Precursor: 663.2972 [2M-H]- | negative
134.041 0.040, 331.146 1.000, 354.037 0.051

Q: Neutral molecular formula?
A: C18H21FN2O3
Q: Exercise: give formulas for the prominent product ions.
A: 331.146 C18H20FN2O3-, 134.041 C8H5FN-
Q: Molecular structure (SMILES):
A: O=C(NC1CCOC2(CCOCC2)C1)c1cc2cc(F)ccc2[nH]1
Q: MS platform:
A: Bruker timsTOF Pro 2
Q: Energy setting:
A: 20/40/60 eV combined
Q: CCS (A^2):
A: 266.0
